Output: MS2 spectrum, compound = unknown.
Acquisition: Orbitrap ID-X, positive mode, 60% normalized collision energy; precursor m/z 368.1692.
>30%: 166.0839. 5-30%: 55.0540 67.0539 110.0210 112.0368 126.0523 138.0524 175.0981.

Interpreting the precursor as [M+H]+ gives M = 368.1692 - 1.0073, i.e. 367.1619 Da.
Accurate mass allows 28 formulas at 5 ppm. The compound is C17H20F3N5O (-0.2 ppm, 9 rings plus double bonds).
Given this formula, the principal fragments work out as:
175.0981 C9H11N4+, loss of C8H10F3NO
166.0839 C7H11F3N+, loss of C10H10N4O
138.0524 C5H7F3N+, loss of C12H14N4O
126.0523 C4H7F3N+, loss of C13H14N4O
112.0368 C3H5F3N+, loss of C14H16N4O
110.0210 C3H3F3N+, loss of C14H18N4O
67.0539 C5H7+, loss of C12H14F3N5O
55.0540 C4H7+, loss of C13H14F3N5O
The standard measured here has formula C17H20F3N5O and structure Cn1cnc(-c2cccc(NC(=O)C3CCCN(CC(F)(F)F)C3)c2)n1.
